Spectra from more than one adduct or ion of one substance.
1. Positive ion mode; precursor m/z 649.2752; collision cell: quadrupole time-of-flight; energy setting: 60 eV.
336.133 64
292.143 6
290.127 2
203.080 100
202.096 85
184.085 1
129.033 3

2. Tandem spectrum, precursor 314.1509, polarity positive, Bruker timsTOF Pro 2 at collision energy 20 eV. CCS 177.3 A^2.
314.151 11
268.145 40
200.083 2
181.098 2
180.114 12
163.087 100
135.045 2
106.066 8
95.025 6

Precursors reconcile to 313.1430 from 649.2752 as [2M+Na]+; 313.1436 from 314.1509 as [M+H]+.
From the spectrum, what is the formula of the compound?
C17H19N3O3
What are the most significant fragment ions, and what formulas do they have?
from the [2M+Na]+ precursor, 336.133 C17H19N3NaO3+; 292.143 C16H19N3NaO+; 202.096 C9H13N3NaO+
Compound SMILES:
c1(C(NC(=O)c2ccn(C3CCCC3)n2)C(=O)O)ccccc1
